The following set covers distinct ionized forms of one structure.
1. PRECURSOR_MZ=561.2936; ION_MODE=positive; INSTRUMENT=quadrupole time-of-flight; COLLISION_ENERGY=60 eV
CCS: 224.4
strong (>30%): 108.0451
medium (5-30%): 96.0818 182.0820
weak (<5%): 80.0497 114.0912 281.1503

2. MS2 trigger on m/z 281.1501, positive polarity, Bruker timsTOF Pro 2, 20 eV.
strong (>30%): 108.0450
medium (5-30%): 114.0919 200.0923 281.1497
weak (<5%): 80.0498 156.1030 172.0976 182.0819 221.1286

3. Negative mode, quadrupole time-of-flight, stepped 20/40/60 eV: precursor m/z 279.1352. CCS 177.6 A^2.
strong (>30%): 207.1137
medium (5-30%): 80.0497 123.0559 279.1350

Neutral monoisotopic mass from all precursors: 280.1432 from 561.2936 as [2M+H]+, 280.1428 from 281.1501 as [M+H]+, 280.1425 from 279.1352 as [M-H]-.
- Predicted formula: C14H20N2O4
- Determine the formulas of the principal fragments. from the [2M+H]+ precursor, 281.1503 C14H21N2O4+, 182.0820 C9H12NO3+, 114.0912 C6H12NO+, 108.0451 C6H6NO+, 96.0818 C6H10N+
- Predicted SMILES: Cn1cccc1C(=O)N(CCC(=O)O)CC1CCCO1
